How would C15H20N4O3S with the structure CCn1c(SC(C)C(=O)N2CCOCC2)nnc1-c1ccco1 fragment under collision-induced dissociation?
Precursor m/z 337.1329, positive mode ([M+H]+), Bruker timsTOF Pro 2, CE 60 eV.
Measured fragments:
     Mass INTENSITY     label
   70.065       123    C4H8N+
   82.053        29
   84.081        56   C5H10N+
   86.060        85   C4H8NO+
   88.076        65  C4H10NO+
   93.021        44
   94.029       999   C5H4NO+
   95.013       107   C5H3O2+
  108.056        39   C5H6N3+
  110.048        59
  114.092       816  C6H12NO+
  135.056        38
  136.051        58  C6H6N3O+
  168.023        93 C6H6N3OS+
  194.039        99 C8H8N3OS+
  222.070        34 C10H12N3OS+
CCS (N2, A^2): 177.1
